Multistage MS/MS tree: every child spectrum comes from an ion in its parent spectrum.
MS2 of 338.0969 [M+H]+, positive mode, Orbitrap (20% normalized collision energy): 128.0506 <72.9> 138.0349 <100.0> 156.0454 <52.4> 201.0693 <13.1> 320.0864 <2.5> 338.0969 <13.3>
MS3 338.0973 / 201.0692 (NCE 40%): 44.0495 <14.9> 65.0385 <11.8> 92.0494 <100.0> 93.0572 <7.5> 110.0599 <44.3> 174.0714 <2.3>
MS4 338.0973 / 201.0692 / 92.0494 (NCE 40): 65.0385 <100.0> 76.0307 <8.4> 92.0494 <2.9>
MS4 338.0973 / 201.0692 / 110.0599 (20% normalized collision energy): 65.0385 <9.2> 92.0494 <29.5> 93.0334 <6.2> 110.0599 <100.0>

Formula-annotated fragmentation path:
C15H17FN3O3S+, minus C7H4FNO gives C8H13N2O2S+, minus C2H7NO2S gives C6H6N+
formula	C15H16FN3O3S
smiles	CN(C)S(=O)(=O)c1cccc(NC(=O)Cc2ccc(F)cn2)c1
